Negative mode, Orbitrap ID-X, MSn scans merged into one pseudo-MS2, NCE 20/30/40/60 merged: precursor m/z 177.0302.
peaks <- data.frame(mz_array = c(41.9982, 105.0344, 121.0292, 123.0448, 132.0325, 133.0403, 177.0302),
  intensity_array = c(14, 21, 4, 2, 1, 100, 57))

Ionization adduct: [M-H]-
What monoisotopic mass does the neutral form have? 178.0378
Molecular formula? C8H6N2O3
Main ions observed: 133.0403 C7H5N2O-, 41.9982 CNO-
Rings/DBs: 7
Structure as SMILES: O=C(O)c1ccc2[nH][nH]c(=O)c2c1
